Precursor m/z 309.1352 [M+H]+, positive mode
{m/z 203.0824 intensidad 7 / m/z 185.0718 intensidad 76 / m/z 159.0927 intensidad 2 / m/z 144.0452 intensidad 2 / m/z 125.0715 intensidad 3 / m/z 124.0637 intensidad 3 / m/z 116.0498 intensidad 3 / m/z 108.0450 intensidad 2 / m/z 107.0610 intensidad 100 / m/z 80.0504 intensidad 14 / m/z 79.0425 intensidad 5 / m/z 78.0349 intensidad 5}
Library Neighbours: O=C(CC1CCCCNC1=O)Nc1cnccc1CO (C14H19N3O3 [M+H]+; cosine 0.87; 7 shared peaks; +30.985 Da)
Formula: C17H16N4O2
Fragments: 185.0718 C11H9N2O+; 107.0610 C6H7N2+; 80.0504 C5H6N+
Name: N-[4-(hydroxymethyl)pyridin-3-yl]-3-methyl-1-phenyl-1H-pyrazole-4-carboxamide
Smiles: Cc1nn(-c2ccccc2)cc1C(=O)Nc1cnccc1CO
Instrument: Bruker timsTOF Pro 2
Collision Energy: 40 eV
Ccs: 183.5
